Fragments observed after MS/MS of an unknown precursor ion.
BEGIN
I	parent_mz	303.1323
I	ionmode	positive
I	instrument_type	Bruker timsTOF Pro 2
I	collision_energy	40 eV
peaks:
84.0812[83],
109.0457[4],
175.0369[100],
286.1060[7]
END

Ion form [M+H]+; neutral M computed as 303.1323 - 1.0073 = 302.1250.
Of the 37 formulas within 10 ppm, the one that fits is C14H17F3N2O2 (+2.7 ppm, RDBE 6).
Assign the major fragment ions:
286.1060 C14H15F3NO2+, loss of ammonia (H3N)
175.0369 C8H6F3O+, loss of C6H12N2O
84.0812 C5H10N+, loss of C9H8F3NO2; tetrahydropyridinium (piperidine type)
Substructures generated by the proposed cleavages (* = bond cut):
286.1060 *C1CCCN(C(=O)Cc2ccc(OC(F)(F)F)cc2)C1
175.0369 *Cc1ccc(OC(F)(F)F)cc1
Solution: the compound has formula C14H17F3N2O2 and SMILES NC1CCCN(C(=O)Cc2ccc(OC(F)(F)F)cc2)C1.
